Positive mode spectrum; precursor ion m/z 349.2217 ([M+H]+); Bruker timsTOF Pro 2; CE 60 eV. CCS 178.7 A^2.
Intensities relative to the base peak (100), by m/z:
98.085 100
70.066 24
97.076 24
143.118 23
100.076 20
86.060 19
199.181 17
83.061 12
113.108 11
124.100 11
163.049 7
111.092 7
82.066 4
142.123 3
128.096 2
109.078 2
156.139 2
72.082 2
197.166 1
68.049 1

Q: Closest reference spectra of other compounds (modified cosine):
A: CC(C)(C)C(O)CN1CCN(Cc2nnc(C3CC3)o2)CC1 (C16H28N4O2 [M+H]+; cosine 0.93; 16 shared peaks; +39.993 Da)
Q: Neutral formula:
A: C16H27F3N4O
Q: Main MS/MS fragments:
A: 98.085 C5H10N2+, 97.076 C5H9N2+, 70.066 C4H8N+
Q: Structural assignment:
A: CC(C)(C)C(O)CN1CCN(Cc2nccn2CC(F)(F)F)CC1
